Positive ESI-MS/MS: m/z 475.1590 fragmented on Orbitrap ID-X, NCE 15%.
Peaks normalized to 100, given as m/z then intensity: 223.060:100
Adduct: [M+H]+
Formula: C24H26O10
Fragments: 223.060 C11H11O5+
Groups: ester; ketone; phenol; alcohol; methoxy; benzene ring
Smiles: COC(=O)c1cc(OC)cc(OC)c1C(=O)c1c(OC)cc2c(c1O)C1CCC(O)C(C)(O2)O1
